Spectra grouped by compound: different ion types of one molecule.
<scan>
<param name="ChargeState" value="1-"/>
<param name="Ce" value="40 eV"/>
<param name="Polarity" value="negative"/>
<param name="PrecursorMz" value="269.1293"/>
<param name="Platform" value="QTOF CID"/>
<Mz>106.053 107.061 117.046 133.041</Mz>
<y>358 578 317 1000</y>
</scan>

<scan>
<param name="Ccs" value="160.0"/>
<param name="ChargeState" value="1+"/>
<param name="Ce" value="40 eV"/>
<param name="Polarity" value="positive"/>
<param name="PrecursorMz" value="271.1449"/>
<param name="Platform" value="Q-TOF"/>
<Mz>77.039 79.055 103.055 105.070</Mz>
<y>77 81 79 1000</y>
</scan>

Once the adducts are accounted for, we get 270.1366 from 269.1293 as [M-H]-; 270.1376 from 271.1449 as [M+H]+.
Molecular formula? C16H18N2O2. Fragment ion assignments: from the [M-H]- precursor, 133.041 C7H5N2O-, 117.046 C7H5N2-, 107.061 C6H7N2-, 106.053 C6H6N2-. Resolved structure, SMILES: Cc1ccccc1CNc1ccccc1NC(=O)CO.
